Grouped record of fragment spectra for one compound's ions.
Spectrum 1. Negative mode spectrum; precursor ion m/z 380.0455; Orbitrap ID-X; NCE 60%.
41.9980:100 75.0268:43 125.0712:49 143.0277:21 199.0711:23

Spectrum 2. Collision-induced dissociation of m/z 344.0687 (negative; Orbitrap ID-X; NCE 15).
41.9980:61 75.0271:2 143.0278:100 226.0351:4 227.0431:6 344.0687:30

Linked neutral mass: 345.0761 from 380.0455 as [M+Cl]-; 345.0760 from 344.0687 as [M-H]-
What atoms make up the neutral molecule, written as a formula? C14H14F3N3O2S. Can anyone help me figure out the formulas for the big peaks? from the [M-H]- precursor, 143.0278 C5H7N2OS-, 41.9980 CNO-. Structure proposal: CCCSc1nnc(CNC(=O)c2cccc(C(F)(F)F)c2)o1.
